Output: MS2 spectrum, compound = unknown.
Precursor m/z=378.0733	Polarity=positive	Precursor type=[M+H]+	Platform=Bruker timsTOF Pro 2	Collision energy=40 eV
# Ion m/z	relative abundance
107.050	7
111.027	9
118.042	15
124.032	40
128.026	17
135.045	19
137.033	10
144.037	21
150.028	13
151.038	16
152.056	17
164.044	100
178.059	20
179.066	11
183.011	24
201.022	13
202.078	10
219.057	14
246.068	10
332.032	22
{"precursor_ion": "C14H15F3N3O4S+", "fragments": "332.032 C12H9F3N3O3S+, 183.011 C8H7O3S+, 164.044 C5H5F3N3+", "formula": "C14H14F3N3O4S", "groups": "carboxylic acid, aniline nitrogen, sulfonamide, benzene ring, pyrazole, trifluoromethyl", "smiles": "CCn1ncc(NS(=O)(=O)c2ccc(C(=O)O)cc2C)c1C(F)(F)F", "name": "4-{[1-ethyl-5-(trifluoromethyl)-1H-pyrazol-4-yl]sulfamoyl}-3-methylbenzoic acid"}
